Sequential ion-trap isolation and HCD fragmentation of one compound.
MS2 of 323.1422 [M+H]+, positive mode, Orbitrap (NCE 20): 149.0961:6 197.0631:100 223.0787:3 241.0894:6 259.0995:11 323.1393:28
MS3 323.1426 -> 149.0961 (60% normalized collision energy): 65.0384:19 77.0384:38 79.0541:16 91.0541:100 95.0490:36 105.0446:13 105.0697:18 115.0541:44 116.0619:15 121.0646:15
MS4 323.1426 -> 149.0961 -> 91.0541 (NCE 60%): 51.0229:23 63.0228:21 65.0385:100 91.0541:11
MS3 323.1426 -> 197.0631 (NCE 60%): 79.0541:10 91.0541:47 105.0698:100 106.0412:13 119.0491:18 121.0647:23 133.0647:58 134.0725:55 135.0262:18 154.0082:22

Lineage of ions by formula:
C16H23N2O3S+ -(C6H10N2O2S)-> C10H13O+ -(C3H6O)-> C7H7+
C16H23N2O3S+ -(C6H10N2O)-> C10H13O2S+
Determine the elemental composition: C16H22N2O3S
In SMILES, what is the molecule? CCOc1ccc(C(C)(C)C)cc1S(=O)(=O)n1ccc(C)n1
Which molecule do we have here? 1-(5-tert-butyl-2-ethoxyphenyl)sulfonyl-3-methylpyrazole
